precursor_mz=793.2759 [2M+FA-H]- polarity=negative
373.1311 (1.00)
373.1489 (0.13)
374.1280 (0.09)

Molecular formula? C21H18N4O3
Assign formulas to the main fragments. 373.1311 C21H17N4O3-
MS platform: Bruker timsTOF Pro 2
CE: 20 eV
